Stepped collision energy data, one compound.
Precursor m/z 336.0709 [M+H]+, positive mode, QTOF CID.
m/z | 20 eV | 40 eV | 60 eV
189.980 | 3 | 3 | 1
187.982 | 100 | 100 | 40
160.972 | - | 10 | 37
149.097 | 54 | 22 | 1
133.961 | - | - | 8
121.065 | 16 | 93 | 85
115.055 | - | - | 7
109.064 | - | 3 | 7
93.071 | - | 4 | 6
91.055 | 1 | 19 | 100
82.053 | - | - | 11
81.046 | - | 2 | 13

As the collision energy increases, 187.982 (C5H7BrN3+) gives way to 91.055 (C7H7+) as the dominant ion.
{"fragments": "187.982 C5H7BrN3+; 149.097 C10H13O+; 121.065 C8H9O+; 91.055 C7H7+; 81.046 C4H5N2+", "formula": "C15H18BrN3O", "smiles": "CCC(c1ccccc1OC)N(C)c1ncncc1Br", "name": "5-bromo-N-[1-(2-methoxyphenyl)propyl]-N-methylpyrimidin-4-amine"}
